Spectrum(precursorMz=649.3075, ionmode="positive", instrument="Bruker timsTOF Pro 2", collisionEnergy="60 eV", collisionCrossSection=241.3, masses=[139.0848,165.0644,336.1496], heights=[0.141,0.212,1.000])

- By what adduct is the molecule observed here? [2M+Na]+
- Neutral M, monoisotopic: 313.1602
- From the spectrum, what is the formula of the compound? C15H21F2N3O2
- Looking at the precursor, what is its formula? C30H42F4N6NaO4+
- Formula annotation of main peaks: 165.0644 C6H10N2NaO2+, 139.0848 C5H12N2NaO+
- Structure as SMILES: CC(NC(=O)NCC(C)c1ccc(F)cc1F)C(=O)N(C)C
- Identify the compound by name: (2S)-2-({[2-(2,4-difluorophenyl)propyl]carbamoyl}amino)-N,N-dimethylpropanamide
